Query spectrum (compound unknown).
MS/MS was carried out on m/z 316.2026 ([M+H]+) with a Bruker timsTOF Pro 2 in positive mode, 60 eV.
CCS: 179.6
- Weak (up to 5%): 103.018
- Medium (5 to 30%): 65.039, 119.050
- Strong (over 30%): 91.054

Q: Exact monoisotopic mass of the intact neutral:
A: 315.1947
Q: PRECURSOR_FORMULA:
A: C18H26N3O2+
Q: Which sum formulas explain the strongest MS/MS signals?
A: 119.050 C8H7O+, 91.054 C7H7+, 65.039 C5H5+
Q: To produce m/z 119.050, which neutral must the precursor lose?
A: C10H19N3O
Q: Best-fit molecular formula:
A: C18H25N3O2
Q: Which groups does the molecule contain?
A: amide, urea, benzene ring, piperazine
Q: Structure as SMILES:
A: Cc1ccccc1C(=O)N1CCN2C(=O)N(CC(C)C)CC2C1
Q: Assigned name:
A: 7-(2-methylbenzoyl)-2-(2-methylpropyl)-octahydroimidazo[1,5-a]pyrazin-3-one
